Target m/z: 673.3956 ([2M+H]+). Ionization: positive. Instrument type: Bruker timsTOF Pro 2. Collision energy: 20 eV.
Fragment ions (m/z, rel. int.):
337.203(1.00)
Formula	C20H24N4O
